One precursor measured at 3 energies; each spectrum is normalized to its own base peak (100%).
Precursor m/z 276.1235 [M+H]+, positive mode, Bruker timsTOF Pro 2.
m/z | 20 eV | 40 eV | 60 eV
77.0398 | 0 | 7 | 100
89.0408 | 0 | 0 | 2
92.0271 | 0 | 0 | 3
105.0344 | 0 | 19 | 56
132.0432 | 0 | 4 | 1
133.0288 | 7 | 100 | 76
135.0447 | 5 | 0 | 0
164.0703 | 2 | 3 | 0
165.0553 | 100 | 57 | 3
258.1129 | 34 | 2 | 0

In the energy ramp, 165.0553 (C9H9O3+) starts as the base peak and 77.0398 (C6H5+) ends as it.
1. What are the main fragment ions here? 258.1129 C15H16NO3+; 165.0553 C9H9O3+; 133.0288 C8H5O2+; 105.0344 C7H5O+; 77.0398 C6H5+
2. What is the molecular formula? C15H17NO4
3. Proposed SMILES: COc1ccc(CNC(=O)C2CC=CC2)cc1C(=O)O
